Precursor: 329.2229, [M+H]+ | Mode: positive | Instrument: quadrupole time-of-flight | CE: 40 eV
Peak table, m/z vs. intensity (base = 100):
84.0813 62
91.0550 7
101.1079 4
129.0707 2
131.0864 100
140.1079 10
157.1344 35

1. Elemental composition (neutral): C20H28N2O2
2. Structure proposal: CCC(=O)NC1CCCN(C(=O)CC2CCCc3ccccc32)C1
